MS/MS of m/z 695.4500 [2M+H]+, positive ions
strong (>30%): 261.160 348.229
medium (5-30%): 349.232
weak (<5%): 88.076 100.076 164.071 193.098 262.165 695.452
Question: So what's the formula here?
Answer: C19H29N3O3
Question: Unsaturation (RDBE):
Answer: 7
Question: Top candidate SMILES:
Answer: CC(C)c1cc(C(=O)N2CCC(C)(N3CCOCC3)CC2)cc(O)n1
Question: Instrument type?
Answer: Bruker timsTOF Pro 2
Question: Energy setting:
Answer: 20/40/60 eV combined
Question: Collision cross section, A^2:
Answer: 264.7
